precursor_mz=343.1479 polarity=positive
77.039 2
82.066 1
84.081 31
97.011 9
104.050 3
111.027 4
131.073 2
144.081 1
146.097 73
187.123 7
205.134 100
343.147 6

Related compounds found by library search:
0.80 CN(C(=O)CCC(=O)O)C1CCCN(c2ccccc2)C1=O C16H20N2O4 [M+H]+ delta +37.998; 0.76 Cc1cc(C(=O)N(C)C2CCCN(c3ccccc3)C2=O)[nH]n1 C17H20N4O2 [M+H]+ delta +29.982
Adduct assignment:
[M+H]+
What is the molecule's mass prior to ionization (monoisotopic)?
342.1402
Composition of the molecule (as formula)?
C19H22N2O2S
Structure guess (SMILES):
c1cccc(N2CCCC(N(C)C(=O)CCc3ccsc3)C2=O)c1
Instrument:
Bruker timsTOF Pro 2
Which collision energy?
20/40/60 eV combined
Collision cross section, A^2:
176.2
